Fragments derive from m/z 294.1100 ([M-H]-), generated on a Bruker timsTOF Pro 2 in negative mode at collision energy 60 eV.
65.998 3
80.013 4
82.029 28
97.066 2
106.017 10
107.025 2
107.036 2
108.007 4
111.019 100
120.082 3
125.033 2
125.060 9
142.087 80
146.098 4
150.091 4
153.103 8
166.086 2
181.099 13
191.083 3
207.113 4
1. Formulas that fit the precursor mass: C13H23ClFNOS (-0.1 ppm), C12H23FNO2PS (+0.5 ppm), C13H17N3O5 (+1.5 ppm), C16H16F3NO (-3.8 ppm); 28 CHNOPSFCl formulas within 10 ppm
2. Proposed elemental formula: C13H17N3O5
3. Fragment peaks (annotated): 142.087 C7H12NO2-, 125.060 C7H9O2-, 120.082 C8H10N-, 111.019 C4H3N2O2-, 82.029 C4H4NO-, 80.013 C4H2NO-, 65.998 C3NO-
4. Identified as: 1-[2-(2,4-dioxo-1,2,3,4-tetrahydropyrimidin-1-yl)acetamido]cyclohexane-1-carboxylic acid
5. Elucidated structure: O=C(Cn1ccc(=O)[nH]c1=O)NC1(C(=O)O)CCCCC1
